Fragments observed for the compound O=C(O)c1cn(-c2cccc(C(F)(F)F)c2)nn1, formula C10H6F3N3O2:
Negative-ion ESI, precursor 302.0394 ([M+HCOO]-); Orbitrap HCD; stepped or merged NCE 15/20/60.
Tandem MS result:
mass,Height,annotation
124.0186,0.079,
144.0248,0.146,
184.0375,1.000,
212.0436,0.186,C9H5F3N3-
